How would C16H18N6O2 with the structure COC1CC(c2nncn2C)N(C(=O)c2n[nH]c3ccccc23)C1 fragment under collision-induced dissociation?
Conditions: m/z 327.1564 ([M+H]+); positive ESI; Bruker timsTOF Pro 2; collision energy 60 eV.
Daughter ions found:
68.0501 11 C4H6N+
84.0562 7 C3H6N3+
89.0391 7
90.0344 28
100.0762 7 C5H10NO+
117.0454 22 C7H5N2+
145.0400 100 C8H5N2O+
